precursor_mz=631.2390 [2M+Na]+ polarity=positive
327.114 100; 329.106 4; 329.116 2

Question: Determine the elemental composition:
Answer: C16H20N2O2S
Question: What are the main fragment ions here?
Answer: 327.114 C16H20N2NaO2S+
Question: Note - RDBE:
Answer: 8
Question: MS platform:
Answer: Bruker timsTOF Pro 2
Question: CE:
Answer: 60 eV
Question: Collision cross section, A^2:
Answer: 262.9
